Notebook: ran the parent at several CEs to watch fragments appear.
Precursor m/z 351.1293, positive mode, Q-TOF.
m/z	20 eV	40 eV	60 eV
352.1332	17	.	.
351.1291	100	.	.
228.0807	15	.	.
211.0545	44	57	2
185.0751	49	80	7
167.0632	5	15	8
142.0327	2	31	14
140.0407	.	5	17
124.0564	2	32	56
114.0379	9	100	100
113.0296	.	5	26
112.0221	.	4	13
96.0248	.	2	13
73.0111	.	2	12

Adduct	[M+H]+
Fragments	228.0807 C9H14N3O2S+; 167.0632 C8H11N2S+; 140.0407 C6H8N2S+; 124.0564 C7H7FN+; 96.0248 C5H3FN+
Formula	C16H19FN4O2S
Smiles	n1cc(F)cc(C(C)NC(=O)N2CCOC(c3nc(C)cs3)C2)c1
